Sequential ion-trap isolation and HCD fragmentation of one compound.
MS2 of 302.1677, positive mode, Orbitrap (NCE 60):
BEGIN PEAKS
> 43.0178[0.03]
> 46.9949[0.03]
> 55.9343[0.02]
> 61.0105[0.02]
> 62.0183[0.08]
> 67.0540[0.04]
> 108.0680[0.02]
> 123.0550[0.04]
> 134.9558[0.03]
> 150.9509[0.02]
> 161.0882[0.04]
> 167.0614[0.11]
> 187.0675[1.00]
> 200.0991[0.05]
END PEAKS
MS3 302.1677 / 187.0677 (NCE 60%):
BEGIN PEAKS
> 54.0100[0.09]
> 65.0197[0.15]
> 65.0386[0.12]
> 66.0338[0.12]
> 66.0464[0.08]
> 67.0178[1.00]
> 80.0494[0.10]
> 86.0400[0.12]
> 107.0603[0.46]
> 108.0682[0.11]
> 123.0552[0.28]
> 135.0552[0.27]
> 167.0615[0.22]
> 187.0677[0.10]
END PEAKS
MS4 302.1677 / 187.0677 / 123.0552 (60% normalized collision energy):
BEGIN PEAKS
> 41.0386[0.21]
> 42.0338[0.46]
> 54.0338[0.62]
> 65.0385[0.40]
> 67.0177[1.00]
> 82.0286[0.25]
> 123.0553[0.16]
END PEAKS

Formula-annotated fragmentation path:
C14H22F2N3O2+, minus C6H13NO gives C8H9F2N2O+, minus C2H2F2 gives C6H7N2O+
Q: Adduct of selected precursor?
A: [M+H]+
Q: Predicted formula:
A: C14H21F2N3O2
Q: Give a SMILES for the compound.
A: Cc1nn(CC(F)F)c(C)c1C(=O)N(C)C1CCCOC1
